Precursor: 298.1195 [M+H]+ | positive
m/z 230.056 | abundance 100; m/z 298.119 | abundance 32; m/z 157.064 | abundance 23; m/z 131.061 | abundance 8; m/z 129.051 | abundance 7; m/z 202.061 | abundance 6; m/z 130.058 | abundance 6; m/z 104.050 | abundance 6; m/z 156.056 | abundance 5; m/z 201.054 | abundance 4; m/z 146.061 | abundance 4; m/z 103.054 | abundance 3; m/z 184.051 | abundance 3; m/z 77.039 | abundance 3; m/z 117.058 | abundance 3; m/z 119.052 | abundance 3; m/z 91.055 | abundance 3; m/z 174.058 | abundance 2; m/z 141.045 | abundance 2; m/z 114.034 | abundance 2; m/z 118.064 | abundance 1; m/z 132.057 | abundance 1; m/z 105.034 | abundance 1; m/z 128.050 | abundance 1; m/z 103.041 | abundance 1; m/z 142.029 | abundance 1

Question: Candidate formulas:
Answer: C16H15N3O3 (+3.0 ppm), C11H21FNO5P (-6.4 ppm), C12H21ClFNO4 (-7.0 ppm); 31 CHNOPSFCl formulas within 10 ppm
Question: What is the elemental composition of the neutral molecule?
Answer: C16H15N3O3
Question: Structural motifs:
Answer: carboxylic acid, pyridine, furan, pyrazole
Question: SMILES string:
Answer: O=C(O)c1cc(-c2ccco2)nc2c1cnn2C1CCCC1
Question: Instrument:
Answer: Bruker timsTOF Pro 2
Question: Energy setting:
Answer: 20/40/60 eV combined
Question: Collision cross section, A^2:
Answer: 169.0
